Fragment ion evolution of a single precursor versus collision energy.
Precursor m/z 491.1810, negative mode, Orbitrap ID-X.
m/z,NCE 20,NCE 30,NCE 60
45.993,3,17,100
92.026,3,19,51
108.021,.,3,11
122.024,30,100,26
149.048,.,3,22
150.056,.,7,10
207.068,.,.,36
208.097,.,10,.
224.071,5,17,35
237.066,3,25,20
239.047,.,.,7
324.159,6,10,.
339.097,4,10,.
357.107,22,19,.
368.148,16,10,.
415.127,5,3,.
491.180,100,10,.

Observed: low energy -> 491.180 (C27H27N2O7-) base peak; high energy -> 45.993 (NO2-) base peak.
What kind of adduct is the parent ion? [M-H]-
Provide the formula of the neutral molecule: C27H28N2O7
What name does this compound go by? cilnidipine
Structure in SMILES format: COCCOC(=O)C1=C(C)NC(C)=C(C(=O)OCC=Cc2ccccc2)C1c1cccc([N+](=O)[O-])c1
